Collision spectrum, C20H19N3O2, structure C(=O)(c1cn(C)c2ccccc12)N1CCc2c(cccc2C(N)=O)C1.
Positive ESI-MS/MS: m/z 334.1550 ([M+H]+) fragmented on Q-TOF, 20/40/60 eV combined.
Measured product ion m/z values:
#mz,INTENSITY %
115.055,16
117.071,24
130.066,20
158.061,100
203.082,25
274.123,9
317.129,32
334.156,52
